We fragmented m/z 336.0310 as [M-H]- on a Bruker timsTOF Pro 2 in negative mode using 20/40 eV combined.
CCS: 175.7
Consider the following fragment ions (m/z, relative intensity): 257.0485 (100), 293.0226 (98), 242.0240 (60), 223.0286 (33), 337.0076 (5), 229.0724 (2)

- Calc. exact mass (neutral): 337.0385
- Calculated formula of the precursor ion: C15H12Cl2N3O2-
- Formula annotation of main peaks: 293.0226 C14H11Cl2N2O-; 257.0485 C14H10ClN2O-; 223.0286 C10H8ClN2O2-
- Fragment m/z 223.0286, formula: C10H8ClN2O2-
- Which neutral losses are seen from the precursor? CHNO (isocyanic acid) to 293.0226
- Provide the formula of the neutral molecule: C15H13Cl2N3O2
- Anyone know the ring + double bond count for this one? 10
- Substructures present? amide, benzene ring, pyridine, aryl chloride
- Any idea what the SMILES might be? CC(NC(=O)c1ncccc1Cl)(C(N)=O)c1cccc(Cl)c1
